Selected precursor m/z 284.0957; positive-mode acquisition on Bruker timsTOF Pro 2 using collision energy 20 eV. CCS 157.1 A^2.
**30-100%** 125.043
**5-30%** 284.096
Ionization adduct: [M+H]+
MolecularFormula: C13H17NO4S
Compound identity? 4-[2-methyl-2-(thiophen-2-yl)propanoyl]morpholine-2-carboxylic acid
Structure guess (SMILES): CC(C)(C(=O)N1CCOC(C(=O)O)C1)c1cccs1
